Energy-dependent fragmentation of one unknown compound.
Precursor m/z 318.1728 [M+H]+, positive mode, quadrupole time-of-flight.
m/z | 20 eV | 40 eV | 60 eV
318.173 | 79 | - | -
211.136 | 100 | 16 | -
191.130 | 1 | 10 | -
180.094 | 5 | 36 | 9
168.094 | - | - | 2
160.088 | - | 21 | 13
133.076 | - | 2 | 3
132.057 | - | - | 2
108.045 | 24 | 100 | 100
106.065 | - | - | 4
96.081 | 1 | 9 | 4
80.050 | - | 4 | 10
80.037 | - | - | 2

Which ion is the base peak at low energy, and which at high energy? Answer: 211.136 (C10H16FN4+) and 108.045 (C6H6NO+), respectively.
Label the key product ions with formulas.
211.136 C10H16FN4+; 191.130 C10H15N4+; 180.094 C9H11FN3+; 108.045 C6H6NO+
Formula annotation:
C16H20FN5O
Assigned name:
N-{[(2S,4S)-4-fluoro-1-(pyrimidin-4-yl)pyrrolidin-2-yl]methyl}-N,2-dimethyl-1H-pyrrole-3-carboxamide
Structural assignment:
Cc1[nH]ccc1C(=O)N(C)CC1CC(F)CN1c1ccncn1
